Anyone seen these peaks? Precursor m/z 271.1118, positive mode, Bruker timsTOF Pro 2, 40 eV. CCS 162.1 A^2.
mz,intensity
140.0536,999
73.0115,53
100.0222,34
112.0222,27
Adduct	[M+H]+
Candidate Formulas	C12H18N2O3S (+2.6 ppm), C10H20F2N2S2 (+3.4 ppm), C11H20ClFO4 (+4.1 ppm), C8H17F2N4O2P (-4.4 ppm), C14H16F2O3 (-8.2 ppm); 28 CHNOPSFCl formulas within 10 ppm
Formula	C12H18N2O3S
Fragments	140.0536 C7H10NS+, 100.0222 C4H6NS+
Name	N-[2-(4-methyl-1,3-thiazol-2-yl)propan-2-yl]-1,4-dioxane-2-carboxamide
Smiles	Cc1csc(C(C)(C)NC(=O)C2COCCO2)n1
